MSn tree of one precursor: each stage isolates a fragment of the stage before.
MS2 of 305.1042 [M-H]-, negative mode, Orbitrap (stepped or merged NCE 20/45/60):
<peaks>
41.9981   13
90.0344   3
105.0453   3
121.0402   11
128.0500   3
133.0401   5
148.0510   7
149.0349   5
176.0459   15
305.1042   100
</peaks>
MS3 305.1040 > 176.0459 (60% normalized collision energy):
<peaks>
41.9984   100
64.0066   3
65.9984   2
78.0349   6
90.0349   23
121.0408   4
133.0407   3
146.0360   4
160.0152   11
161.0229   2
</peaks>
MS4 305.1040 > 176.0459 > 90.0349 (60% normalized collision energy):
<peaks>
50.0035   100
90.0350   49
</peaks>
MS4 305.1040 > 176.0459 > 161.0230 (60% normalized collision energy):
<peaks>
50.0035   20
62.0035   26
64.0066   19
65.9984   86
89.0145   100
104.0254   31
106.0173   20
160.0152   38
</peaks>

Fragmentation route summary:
C17H13N4O2- -(C9H7N)-> C8H6N3O2- -(CH3)-> C7H3N3O2-
{"formula": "C17H14N4O2", "smiles": "O=C(c1cncc2ccccc12)N1CCc2c(nc[nH]c2=O)C1"}
